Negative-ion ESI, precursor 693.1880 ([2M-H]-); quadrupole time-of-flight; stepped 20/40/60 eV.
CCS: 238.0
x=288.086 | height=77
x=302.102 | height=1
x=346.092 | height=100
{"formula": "C15H16F3NO5", "precursor_ion": "C30H31F6N2O10-", "groups": "carboxylic acid, amide, benzene ring, morpholine, trifluoromethyl", "smiles": "CC1CN(C(=O)c2cccc(OCC(=O)O)c2)CC(C(F)(F)F)O1"}
